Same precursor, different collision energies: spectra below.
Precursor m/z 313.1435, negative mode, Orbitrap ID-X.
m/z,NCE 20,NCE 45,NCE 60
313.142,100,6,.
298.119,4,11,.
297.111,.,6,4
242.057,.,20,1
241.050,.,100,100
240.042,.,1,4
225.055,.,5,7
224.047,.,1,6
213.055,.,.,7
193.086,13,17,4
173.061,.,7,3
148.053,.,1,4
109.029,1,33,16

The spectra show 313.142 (C19H21O4-) as the strongest signal at low energy, with 241.050 (C14H9O4-) taking its place at high energy.
1. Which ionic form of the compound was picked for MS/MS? [M-H]-
2. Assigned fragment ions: 298.119 C18H18O4-; 242.057 C14H10O4-; 241.050 C14H9O4-; 109.029 C6H5O2-
3. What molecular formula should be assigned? C19H22O4
4. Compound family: Aryltetralin lignans
5. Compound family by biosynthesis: Shikimates and Phenylpropanoids / Lignans / Arylnaphthalene and aryltetralin lignans
6. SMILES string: COc1cc2c(cc1O)C(c1ccc(O)c(O)c1)C(C)C(C)C2
7. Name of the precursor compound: (+)-(7'S,8S,8'S)-3',4,4'-trihydroxy-5-methoxy-2,7'-cyclolignan
8. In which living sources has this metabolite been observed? Machilus robusta
